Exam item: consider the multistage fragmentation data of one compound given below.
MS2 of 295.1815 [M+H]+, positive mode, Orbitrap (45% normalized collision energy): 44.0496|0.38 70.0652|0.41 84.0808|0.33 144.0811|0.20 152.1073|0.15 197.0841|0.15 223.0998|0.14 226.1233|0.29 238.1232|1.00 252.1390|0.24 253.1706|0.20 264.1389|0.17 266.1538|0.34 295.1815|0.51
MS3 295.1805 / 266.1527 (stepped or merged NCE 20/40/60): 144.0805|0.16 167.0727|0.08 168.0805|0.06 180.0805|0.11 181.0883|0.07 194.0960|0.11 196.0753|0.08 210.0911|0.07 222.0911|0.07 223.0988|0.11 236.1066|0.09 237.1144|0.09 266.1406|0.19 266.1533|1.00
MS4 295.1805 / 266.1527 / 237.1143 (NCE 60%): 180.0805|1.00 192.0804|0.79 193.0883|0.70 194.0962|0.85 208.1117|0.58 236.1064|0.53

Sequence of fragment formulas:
C19H23N2O+, minus CH3N gives C18H20NO+, minus C2H5 gives C16H15NO+
FORMULA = C19H22N2O
SMILES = c1cccc2c1c1c3n2C(=O)CC2(CC)CCCN(CC1)C32
NAME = eburnamonine
